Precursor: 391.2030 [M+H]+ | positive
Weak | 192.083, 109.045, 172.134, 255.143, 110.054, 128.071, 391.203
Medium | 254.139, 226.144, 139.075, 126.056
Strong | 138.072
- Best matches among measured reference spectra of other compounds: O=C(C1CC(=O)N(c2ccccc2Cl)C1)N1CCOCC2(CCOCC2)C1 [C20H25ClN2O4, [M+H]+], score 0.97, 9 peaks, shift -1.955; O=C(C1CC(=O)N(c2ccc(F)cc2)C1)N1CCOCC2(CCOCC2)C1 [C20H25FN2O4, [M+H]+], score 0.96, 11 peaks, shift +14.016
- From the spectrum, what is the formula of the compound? C21H27FN2O4
- Identify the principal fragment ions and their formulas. 254.139 C13H20NO4+, 226.144 C12H20NO3+, 138.072 C8H9FN+
- Fingerprint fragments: 109.045 = fluorobenzyl
- Which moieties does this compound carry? amide; lactam; benzene ring; aryl fluoride
- Top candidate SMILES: Cc1ccc(N2CC(C(=O)N3CCOCC4(CCOCC4)C3)CC2=O)cc1F
- Compound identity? 4-{3,8-dioxa-11-azaspiro[5.6]dodecane-11-carbonyl}-1-(3-fluoro-4-methylphenyl)pyrrolidin-2-one
- Instrument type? Bruker timsTOF Pro 2
- Which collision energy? 40 eV
- CCS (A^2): 195.4
